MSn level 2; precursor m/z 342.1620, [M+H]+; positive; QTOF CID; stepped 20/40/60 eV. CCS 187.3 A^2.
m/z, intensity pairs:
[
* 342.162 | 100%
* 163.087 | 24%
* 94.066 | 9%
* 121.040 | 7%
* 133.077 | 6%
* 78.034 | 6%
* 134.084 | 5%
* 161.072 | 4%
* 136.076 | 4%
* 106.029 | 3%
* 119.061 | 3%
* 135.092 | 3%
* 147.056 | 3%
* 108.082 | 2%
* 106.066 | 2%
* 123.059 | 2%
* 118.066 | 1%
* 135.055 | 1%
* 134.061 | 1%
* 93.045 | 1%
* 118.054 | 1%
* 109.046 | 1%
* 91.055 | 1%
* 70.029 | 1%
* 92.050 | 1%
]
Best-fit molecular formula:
C19H20FN3O2
SMILES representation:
O=C(c1ccc(NC2CC2)nc1)N1CCOC(c2ccc(F)cc2)C1
